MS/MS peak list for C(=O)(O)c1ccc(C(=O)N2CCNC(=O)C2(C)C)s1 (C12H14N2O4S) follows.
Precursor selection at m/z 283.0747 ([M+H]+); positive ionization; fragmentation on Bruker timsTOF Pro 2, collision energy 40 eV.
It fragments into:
154.9810 | 100 "C6H3O3S+"; 198.0230 | 26 "C8H8NO3S+"; 110.9907 | 12 "C5H3OS+"; 197.0394 | 5 "C8H9N2O2S+"
